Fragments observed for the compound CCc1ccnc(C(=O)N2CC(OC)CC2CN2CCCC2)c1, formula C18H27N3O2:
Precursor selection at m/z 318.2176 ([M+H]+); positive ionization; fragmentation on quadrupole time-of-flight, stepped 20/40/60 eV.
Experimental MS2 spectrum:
abundant [>30%]: [318.218; 247.145; 106.066]
less abundant [5-30%]: [175.088; 134.061; 79.056]
low abundance [<5%]: [136.113; 77.040]
